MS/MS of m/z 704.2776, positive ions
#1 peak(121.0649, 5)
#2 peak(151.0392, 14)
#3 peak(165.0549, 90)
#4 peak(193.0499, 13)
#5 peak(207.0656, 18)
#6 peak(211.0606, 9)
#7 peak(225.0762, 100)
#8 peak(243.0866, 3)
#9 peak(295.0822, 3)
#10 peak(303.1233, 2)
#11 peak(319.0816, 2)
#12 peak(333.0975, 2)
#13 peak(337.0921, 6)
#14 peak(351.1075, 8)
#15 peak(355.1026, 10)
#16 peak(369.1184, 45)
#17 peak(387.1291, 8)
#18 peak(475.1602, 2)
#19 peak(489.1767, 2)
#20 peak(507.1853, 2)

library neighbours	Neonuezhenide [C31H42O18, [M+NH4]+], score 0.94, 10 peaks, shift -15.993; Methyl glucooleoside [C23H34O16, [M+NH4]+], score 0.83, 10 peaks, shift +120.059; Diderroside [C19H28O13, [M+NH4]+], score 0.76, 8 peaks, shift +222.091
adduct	[M+NH4]+
formula	C31H42O17
class	Lipids and lipid-like molecules / Saccharolipids
np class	Terpenoids > Monoterpenoids
groups	ester, phenol, alcohol, methoxy, glycoside, benzene ring
name	Nuezhenide
smiles	CC=C1C(OC2OC(CO)C(O)C(O)C2O)OC=C(C(=O)OC)C1CC(=O)OCC1OC(OCCc2ccc(O)cc2)C(O)C(O)C1O
reported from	Ligustrum lucidum, Ligustrum japonicum, Syringa vulgaris, Fraxinus excelsior, among others
instrument	Orbitrap ID-X
collision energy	20% (normalized)
